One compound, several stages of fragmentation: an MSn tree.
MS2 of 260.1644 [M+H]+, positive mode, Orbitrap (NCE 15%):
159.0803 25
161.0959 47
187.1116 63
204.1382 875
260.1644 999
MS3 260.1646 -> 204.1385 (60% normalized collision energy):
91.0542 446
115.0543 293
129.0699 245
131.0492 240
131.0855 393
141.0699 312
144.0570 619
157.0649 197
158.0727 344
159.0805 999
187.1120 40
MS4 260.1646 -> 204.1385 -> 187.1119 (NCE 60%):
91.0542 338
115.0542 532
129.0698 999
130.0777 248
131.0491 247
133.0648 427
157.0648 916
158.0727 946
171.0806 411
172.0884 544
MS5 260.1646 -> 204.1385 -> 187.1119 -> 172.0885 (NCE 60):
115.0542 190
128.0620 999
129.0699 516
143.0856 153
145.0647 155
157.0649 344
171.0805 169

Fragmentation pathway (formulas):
C16H22NO2+ -(C3H4O)-> C13H18NO+ -(H3N)-> C13H15O+ -(CH3)-> C12H12O+
Question: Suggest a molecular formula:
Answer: C16H21NO2
Question: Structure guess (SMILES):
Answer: CCC(=O)NCCC1CCc2ccc3c(c21)CCO3
Question: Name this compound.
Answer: Ramelteon
